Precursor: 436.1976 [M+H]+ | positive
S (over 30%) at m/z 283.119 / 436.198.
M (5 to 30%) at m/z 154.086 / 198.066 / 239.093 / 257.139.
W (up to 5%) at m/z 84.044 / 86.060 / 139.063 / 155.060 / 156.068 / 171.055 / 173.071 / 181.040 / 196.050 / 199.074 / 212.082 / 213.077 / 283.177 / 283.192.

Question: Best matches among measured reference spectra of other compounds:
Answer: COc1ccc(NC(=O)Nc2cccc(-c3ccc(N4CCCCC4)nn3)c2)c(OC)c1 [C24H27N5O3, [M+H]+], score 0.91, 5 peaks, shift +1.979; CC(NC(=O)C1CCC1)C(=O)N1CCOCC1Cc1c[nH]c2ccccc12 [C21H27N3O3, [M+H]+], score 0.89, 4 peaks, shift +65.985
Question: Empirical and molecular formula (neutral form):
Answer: C23H25N5O4
Question: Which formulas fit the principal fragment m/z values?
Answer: 283.119 C15H15N4O2+, 257.139 C14H17N4O+, 239.093 C13H11N4O+, 198.066 C11H8N3O+, 154.086 C8H12NO2+
Question: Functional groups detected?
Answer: methoxy; urea; benzene ring; morpholine
Question: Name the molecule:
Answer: 3-(3,5-DIMETHOXYPHENYL)-1-{3-[6-(MORPHOLIN-4-YL)PYRIDAZIN-3-YL]PHENYL}UREA
Question: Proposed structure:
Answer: COc1cc(NC(=O)Nc2cccc(-c3ccc(N4CCOCC4)nn3)c2)cc(OC)c1
Question: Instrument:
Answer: Orbitrap ID-X
Question: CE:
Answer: stepped or merged NCE 20/45/60
